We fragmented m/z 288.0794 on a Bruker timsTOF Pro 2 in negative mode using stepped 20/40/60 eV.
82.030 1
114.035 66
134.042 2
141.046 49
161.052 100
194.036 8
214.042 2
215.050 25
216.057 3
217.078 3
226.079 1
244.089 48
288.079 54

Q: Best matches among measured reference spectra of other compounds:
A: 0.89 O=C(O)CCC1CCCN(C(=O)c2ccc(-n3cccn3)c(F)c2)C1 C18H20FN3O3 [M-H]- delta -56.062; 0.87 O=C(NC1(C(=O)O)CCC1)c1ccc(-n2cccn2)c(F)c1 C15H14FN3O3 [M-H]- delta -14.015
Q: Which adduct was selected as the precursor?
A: [M-H]-
Q: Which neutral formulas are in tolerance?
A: C7H18ClFN5O2P (-1.4 ppm), C14H12FN3O3 (+1.4 ppm), C8H18Cl2FN5O (-2.0 ppm), C17H11N3O2 (+5.4 ppm), C14H15N3O2S (-6.3 ppm); 43 CHNOPSFCl formulas within 10 ppm
Q: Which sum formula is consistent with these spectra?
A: C14H12FN3O3
Q: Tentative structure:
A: O=C(NC1(C(=O)O)CC1)c1ccc(-n2cccn2)c(F)c1
